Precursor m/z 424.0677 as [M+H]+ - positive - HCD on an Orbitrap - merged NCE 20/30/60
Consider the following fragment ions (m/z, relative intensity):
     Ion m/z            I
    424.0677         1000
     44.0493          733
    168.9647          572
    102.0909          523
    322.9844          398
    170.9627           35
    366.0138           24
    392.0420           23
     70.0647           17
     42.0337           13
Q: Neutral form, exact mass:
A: 423.0616
Q: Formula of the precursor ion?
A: C18H23BrN3O2S+
Q: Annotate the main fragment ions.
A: 322.9844 C13H12BrN2OS+, 168.9647 C7H6Br+, 102.0909 C5H12NO+, 44.0493 C2H6N+
Q: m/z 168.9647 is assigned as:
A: C7H6Br+
Q: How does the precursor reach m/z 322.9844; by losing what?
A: C5H11NO
Q: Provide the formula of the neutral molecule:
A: C18H22BrN3O2S
Q: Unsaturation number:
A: 9
Q: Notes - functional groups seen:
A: methoxy; tertiary amine; thioether; benzene ring; pyrimidine; aryl bromide
Q: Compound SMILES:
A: COCCCN1CCc2[nH]c(SCc3cccc(Br)c3)nc(=O)c2C1
